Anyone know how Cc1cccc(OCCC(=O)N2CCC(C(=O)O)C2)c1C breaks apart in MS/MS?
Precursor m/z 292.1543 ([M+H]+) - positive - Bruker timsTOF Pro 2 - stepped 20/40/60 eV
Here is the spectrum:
mass/charge  intensity %  annotation
70.0653  26  C4H8N+
98.0602  29  C5H8NO+
105.0701  19  C8H9+
116.0708  59  C5H10NO2+
124.0394  7  C6H6NO2+
135.0806  16  C9H11O+
142.0502  20  C6H8NO3+
170.0815  100  C8H12NO3+
177.0914  25  C11H13O2+
292.1548  50  C16H22NO4+
